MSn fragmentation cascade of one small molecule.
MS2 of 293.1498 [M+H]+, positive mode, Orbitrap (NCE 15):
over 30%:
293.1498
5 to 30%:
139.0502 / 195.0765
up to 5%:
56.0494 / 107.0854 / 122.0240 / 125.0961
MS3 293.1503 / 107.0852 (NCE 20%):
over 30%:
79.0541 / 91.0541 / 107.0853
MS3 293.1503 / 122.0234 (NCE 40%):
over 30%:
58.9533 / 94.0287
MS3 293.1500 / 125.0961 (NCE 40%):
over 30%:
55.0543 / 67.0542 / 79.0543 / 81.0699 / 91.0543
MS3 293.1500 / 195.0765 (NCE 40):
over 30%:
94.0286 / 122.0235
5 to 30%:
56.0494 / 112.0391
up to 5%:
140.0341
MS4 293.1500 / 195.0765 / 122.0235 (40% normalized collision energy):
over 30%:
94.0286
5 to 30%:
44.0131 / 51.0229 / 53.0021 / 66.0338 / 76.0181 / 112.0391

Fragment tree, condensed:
C15H21N2O4+, minus C7H10N2O4 gives C8H11+
C15H21N2O4+, minus C9H17NO2 gives C6H4NO2+
C15H21N2O4+, minus C7H8N2O3 gives C8H13O+
C15H21N2O4+, minus C6H10O gives C9H11N2O3+, minus C3H7NO gives C6H4NO2+
Based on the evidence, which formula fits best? C15H20N2O4. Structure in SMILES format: O=C(NC1CCOC2(CCOCC2)C1)c1cncc(O)c1.
